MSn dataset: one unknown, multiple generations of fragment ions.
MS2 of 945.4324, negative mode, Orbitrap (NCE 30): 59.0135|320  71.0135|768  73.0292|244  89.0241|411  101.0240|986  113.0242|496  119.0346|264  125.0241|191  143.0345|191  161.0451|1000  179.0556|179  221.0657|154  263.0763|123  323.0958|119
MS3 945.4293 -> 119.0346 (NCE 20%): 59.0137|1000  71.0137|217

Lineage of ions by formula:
C45H69O21- -(C41H62O17)-> C4H7O4-
Which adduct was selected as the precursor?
[M+HCOO]-
Give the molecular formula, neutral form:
C44H68O19
Compound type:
Steroids and steroid derivatives / Steroid lactones
Which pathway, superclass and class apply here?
Terpenoids / Steroids / Cardenolides
Which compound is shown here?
challenge-055
Predicted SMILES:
C1CC2CC(OC3CC(OC)C(OC4OC(COC5OC(CO)C(O)C(O)C5O)C(O)C(O)C4O)C(C)O3)CCC2(C)C2CCC3(C)C(C4=CC(=O)OC4)C(OC(C)=O)CC3(O)C12
